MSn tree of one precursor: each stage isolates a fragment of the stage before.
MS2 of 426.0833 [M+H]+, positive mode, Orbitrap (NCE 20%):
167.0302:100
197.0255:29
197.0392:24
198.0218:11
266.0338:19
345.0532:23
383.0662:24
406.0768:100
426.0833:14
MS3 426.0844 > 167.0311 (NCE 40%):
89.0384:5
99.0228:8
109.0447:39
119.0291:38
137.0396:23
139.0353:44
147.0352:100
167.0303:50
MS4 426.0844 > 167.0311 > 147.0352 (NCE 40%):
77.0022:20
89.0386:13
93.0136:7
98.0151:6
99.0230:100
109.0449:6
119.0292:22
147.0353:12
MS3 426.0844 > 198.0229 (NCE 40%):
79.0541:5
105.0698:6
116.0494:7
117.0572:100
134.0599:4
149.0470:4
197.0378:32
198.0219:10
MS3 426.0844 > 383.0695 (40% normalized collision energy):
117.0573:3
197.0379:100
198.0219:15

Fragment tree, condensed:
C17H15F3N5O3S+ -(HN3)-> C17H14F3N2O3S+
Formula	C17H14F3N5O3S
Smiles	Cn1nnnc1-c1cccc(S(=O)(=O)NC(=O)Cc2ccc(C(F)(F)F)cc2)c1
